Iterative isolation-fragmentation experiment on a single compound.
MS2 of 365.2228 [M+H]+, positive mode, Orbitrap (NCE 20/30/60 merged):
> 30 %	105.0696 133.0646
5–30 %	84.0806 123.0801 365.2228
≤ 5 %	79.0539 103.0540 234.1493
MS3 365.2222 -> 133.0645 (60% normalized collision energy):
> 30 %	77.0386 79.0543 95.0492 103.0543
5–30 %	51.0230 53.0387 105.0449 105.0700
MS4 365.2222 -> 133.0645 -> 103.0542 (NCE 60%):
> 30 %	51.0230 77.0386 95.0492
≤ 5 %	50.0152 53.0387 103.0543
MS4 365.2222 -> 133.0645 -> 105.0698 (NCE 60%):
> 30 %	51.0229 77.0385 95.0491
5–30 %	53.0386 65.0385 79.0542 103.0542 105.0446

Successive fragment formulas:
C23H29N2O2+ -(C14H20N2O)-> C9H9O+ -(CH2O)-> C8H7+
C23H29N2O2+ -(C14H20N2O)-> C9H9O+ -(CO)-> C8H9+
Q: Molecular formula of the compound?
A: C23H28N2O2
Q: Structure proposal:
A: Cc1cccc(C(=O)NC2(C)CCN(C(=O)c3cccc(C)c3C)C2)c1C
